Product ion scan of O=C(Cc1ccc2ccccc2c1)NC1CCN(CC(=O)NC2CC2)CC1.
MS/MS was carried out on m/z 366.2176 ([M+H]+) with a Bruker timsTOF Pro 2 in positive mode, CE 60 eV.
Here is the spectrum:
mz: [70.0650, 84.0808, 96.0810, 115.0547, 141.0702, 238.1228]
ab: [251, 28, 141, 97, 999, 68]
ann: ["C4H8N+", "C5H10N+", "C6H10N+", null, "C11H9+", "C16H16NO+"]
CCS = 199.7
